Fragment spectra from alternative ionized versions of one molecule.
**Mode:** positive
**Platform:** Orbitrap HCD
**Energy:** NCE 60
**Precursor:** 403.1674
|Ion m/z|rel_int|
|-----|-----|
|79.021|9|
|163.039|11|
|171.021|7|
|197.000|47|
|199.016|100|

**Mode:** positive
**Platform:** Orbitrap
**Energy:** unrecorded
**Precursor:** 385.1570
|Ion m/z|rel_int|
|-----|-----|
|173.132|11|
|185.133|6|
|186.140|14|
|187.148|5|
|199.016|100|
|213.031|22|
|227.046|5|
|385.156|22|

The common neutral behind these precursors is 402.1601 from 403.1674 as [M+H]+; 402.1603 from 385.1570 as [M+H-H2O]+.
Q: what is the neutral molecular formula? C23H27ClO4. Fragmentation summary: from the [M+H-H2O]+ precursor, 199.016 C9H8ClO3+; 187.148 C14H19+; 186.140 C14H18+; 185.133 C14H17+; 173.132 C13H17+. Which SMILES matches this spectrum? CC(C=CC1(C)C(C)C=CC(=O)C1C)=CCc1c(O)c(Cl)c(C)c(C=O)c1O. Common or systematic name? Ilicicolin E. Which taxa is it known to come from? Neonectria ditissima.
